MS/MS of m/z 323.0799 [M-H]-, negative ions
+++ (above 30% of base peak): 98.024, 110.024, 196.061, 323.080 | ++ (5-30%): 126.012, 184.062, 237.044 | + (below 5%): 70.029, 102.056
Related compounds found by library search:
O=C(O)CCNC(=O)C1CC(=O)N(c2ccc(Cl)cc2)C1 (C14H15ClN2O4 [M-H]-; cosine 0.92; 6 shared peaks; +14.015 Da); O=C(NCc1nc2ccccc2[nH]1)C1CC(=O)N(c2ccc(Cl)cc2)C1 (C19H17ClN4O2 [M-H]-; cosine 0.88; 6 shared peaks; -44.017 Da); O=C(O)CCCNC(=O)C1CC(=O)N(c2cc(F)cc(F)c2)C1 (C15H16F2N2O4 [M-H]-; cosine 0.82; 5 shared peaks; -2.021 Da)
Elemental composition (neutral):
C15H17ClN2O4
Which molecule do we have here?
3-{[1-(2-chlorophenyl)-5-oxopyrrolidin-3-yl]formamido}-2-methylpropanoic acid
Structure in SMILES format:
CC(CNC(=O)C1CC(=O)N(c2ccccc2Cl)C1)C(=O)O
MS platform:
Bruker timsTOF Pro 2
CE:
20/40/60 eV combined
Collision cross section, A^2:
186.5
